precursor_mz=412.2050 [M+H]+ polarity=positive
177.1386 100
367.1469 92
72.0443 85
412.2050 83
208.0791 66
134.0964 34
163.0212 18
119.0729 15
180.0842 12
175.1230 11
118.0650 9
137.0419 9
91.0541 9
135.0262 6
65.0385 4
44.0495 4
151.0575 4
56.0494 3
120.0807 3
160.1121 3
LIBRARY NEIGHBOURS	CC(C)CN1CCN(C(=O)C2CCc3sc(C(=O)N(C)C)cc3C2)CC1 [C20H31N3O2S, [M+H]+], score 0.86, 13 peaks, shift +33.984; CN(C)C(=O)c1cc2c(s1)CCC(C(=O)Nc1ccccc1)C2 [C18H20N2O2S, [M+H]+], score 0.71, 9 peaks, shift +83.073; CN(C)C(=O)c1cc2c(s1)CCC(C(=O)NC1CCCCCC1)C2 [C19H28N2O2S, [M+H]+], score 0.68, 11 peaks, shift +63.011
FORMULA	C23H29N3O2S
PRECURSOR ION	C23H30N3O2S+
FRAGMENTS	367.1469 C21H23N2O2S+, 208.0791 C11H14NOS+, 177.1386 C11H17N2+, 134.0964 C9H12N+, 72.0443 C3H6NO+
NEUTRAL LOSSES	C2H7N (dimethylamine or ethylamine) to 367.1469
SMILES	C1CN(c2cccc(C)c2)CCN1C(=O)C1CCc2sc(C(=O)N(C)C)cc2C1
NAME	N,N-DIMETHYL-5-[4-(3-METHYLPHENYL)PIPERAZINE-1-CARBONYL]-4,5,6,7-TETRAHYDRO-1-BENZOTHIOPHENE-2-CARBOXAMIDE
INSTRUMENT	Orbitrap ID-X, MSn scans merged into one pseudo-MS2
COLLISION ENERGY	NCE 20/30/40/60 merged
